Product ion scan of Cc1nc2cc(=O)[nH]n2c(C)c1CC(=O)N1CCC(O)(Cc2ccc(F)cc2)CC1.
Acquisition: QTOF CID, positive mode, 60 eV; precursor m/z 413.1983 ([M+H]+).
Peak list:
92.0497,0.03 "C6H6N+"
94.0654,0.03 "C6H8N+"
109.0455,0.03 "C7H6F+"
121.0765,0.08
148.0877,0.13
149.0709,0.02
163.0742,0.05
176.0825,1.00
178.0961,0.10 "C9H12N3O+"
204.0772,0.11 "C10H10N3O2+"
CCS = 205.0
